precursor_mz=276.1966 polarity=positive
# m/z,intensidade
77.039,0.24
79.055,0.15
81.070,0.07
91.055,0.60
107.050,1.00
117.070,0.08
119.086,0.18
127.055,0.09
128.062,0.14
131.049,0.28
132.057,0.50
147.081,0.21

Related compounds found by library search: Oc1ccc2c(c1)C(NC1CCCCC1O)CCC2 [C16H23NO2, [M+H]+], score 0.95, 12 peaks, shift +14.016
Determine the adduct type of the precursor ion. [M+H]+
Neutral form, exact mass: 275.1885
Which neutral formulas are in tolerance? C17H25NO2 (+2.9 ppm), C12H26ClN5 (+6.0 ppm), C10H22FN7O (+8.5 ppm), C14H29NO2S (-9.4 ppm); 6 CHNOPSFCl formulas within 10 ppm
Best-fit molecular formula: C17H25NO2
What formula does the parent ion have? C17H26NO2+
Fingerprint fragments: 91.055 = benzyl/tropylium, 77.039 = phenyl
Rings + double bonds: 6
Report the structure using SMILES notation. COC1CCCC(NC2CCCc3c(O)cccc32)C1
MS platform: Bruker timsTOF Pro 2
Collision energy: 60 eV
Collision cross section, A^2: 167.4
